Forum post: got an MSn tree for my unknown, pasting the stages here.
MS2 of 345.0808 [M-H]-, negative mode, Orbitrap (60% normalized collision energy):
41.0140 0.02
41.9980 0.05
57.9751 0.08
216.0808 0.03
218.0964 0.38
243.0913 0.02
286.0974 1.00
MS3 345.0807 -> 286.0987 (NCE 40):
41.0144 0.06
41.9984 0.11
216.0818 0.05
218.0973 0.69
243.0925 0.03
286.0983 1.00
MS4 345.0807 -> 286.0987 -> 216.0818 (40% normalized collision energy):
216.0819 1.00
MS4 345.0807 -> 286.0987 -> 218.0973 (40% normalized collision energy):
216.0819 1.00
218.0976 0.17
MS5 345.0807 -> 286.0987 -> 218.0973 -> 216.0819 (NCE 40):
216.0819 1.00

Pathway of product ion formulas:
C19H13N4OS- -(CHNS)-> C18H12N3O- -(C2H2N2O)-> C16H10N-
C19H13N4OS- -(CHNS)-> C18H12N3O- -(C2N2O)-> C16H12N- -(H2)-> C16H10N-
1. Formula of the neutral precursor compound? C19H14N4OS
2. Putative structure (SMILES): c1cccc2nc(-c3ccccc3C)cc(C(=O)Nc3nncs3)c12
